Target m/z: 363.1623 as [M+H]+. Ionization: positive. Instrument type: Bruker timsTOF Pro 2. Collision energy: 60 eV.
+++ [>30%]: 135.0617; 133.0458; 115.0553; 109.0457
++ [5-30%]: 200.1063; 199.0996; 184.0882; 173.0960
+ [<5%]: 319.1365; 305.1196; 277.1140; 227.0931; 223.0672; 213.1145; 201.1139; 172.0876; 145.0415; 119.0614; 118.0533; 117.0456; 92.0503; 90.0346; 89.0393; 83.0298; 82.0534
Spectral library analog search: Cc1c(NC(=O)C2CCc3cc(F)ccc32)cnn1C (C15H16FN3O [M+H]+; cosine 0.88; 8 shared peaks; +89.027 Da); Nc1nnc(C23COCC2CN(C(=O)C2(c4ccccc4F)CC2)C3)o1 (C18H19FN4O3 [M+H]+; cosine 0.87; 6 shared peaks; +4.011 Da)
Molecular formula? C21H19FN4O
Which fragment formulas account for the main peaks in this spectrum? 305.1196 C18H14FN4+, 201.1139 C11H13N4+, 135.0617 C9H8F+, 133.0458 C9H6F+, 109.0457 C7H6F+
Deduced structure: O=C(Nc1cccc(-c2nc(C3CC3)n[nH]2)c1)C1(c2cccc(F)c2)CC1
Structure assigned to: N-[3-(3-cyclopropyl-1H-1,2,4-triazol-5-yl)phenyl]-1-(3-fluorophenyl)cyclopropane-1-carboxamide
